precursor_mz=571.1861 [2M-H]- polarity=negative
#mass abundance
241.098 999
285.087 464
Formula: C15H14N2O4
Fragments: 285.087 C15H13N2O4-, 241.098 C14H13N2O2-
Name: 2-[(6-methoxypyridin-3-yl)formamido]-2-phenylacetic acid
Smiles: COc1ccc(C(=O)NC(C(=O)O)c2ccccc2)cn1
Instrument: Bruker timsTOF Pro 2
Collision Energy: 20 eV
